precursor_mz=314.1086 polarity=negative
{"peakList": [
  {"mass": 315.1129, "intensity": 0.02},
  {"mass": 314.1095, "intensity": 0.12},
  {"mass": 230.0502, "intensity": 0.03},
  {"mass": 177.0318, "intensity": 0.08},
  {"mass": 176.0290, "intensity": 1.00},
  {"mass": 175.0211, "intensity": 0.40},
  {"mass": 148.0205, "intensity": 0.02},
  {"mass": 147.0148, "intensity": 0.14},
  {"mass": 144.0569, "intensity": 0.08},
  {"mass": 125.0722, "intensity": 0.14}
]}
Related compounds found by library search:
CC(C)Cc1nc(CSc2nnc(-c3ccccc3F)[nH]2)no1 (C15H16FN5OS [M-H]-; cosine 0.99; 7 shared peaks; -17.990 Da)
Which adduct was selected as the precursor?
[M-H]-
Possible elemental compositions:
C7H19ClFN9S (+0.7 ppm), C15H17N5OS (+1.6 ppm), C14H19ClFN3O2 (+2.8 ppm), C9H22ClN5O3S (+8.5 ppm), C12H21N5OS2 (-9.1 ppm); 42 CHNOPSFCl formulas within 10 ppm
Best-fit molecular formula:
C15H17N5OS
PRECURSOR_FORMULA:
C15H16N5OS-
Substructures:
thioether, benzene ring
What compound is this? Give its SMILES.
CC(C)Cc1nc(CSc2nnc(-c3ccccc3)[nH]2)no1
Name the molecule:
5-(2-methylpropyl)-3-{[(5-phenyl-4H-1,2,4-triazol-3-yl)sulfanyl]methyl}-1,2,4-oxadiazole
Instrument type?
Bruker timsTOF Pro 2
CE:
stepped 20/40/60 eV
Collision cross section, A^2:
177.7
